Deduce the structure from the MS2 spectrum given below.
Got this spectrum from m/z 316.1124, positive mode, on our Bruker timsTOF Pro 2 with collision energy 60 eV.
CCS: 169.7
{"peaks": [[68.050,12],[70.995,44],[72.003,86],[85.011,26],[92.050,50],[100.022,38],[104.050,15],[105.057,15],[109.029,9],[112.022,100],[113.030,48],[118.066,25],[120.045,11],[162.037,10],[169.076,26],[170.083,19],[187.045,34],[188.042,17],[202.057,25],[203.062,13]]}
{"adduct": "[M+H-CH3OH]+", "formula": "C17H21N3O3S", "smiles": "COC1CN(C(=O)c2cccc(NCc3nc(C)cs3)c2)CCO1"}
